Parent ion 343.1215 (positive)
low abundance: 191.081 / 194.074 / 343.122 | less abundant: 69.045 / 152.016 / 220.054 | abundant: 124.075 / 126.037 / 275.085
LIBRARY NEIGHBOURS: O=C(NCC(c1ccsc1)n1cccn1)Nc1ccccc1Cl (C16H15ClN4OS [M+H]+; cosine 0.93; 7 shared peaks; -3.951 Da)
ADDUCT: [M+H]+
NEUTRAL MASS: 342.1150
FORMULA: C17H18N4O2S
SMILES: COc1ccccc1NC(=O)NCC(c1cccs1)n1cccn1
INSTRUMENT: Orbitrap ID-X
COLLISION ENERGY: NCE 15%
